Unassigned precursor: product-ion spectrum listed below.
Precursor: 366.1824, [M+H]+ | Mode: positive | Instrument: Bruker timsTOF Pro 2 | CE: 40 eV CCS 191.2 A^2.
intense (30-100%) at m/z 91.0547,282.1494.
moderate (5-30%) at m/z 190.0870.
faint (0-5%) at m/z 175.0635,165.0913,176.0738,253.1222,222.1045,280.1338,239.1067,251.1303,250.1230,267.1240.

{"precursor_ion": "C21H24N3O3+", "fragments": "282.1494 C18H20NO2+; 190.0870 C11H12NO2+; 175.0635 C10H9NO2+; 165.0913 C10H13O2+; 91.0547 C7H7+", "formula": "C21H23N3O3", "smiles": "COc1cc2c(cc1OC)C(c1ccccc1)N(Cc1nnc(C)o1)CC2"}
